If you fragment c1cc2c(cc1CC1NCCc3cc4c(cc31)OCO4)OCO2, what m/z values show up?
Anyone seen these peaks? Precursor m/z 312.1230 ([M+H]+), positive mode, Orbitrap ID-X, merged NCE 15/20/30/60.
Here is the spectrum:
mz: [312.1230, 295.0967, 237.0909, 235.0754, 207.0803, 179.0853, 176.0705, 173.0597, 149.0594, 143.0488, 135.0437, 119.0487, 115.0538, 91.0538, 79.0538]
abundance: [767, 180, 34, 21, 73, 79, 999, 85, 45, 244, 481, 32, 160, 22, 24]
ann: ["C18H18NO4+", "C18H15O4+", "C16H13O2+", "C16H11O2+", "C15H11O+", "C14H11+", "C10H10NO2+", "C11H9O2+", "C9H9O2+", "C10H7O+", "C8H7O2+", "C8H7O+", "C9H7+", "C7H7+", "C6H7+"]
